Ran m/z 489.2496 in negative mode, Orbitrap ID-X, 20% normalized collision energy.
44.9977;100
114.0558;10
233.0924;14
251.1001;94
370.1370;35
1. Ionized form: [M+HCOO]-
2. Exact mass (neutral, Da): 444.2512
3. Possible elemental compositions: C17H38FN4O6P (+0.2 ppm), C26H36O6 (+0.5 ppm), C17H38F2N6OS2 (-0.6 ppm), C22H40F4S2 (+1.4 ppm), C25H31F3N4 (+3.0 ppm); 53 CHNOPSFCl formulas within 5 ppm
4. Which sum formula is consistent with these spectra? C26H36O6
5. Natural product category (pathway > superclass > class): Terpenoids; Steroids
6. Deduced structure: CC(=O)OC1CC2(O)C3CCC4CC(O)CCC4(C)C3CCC2(C)C1c1ccc(=O)oc1
7. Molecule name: Bufotalin
8. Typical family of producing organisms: Bufonidae
